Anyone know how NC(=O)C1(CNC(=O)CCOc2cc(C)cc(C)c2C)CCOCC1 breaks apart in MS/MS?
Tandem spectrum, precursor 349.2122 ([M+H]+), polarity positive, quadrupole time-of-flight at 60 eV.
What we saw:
peak_list <- data.frame(peak_mz = c(77.039, 79.054, 91.055, 97.065, 117.070, 119.086, 137.097, 149.096),
  relInt = c(7, 7, 22, 14, 8, 100, 12, 40))
CCS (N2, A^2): 186.4
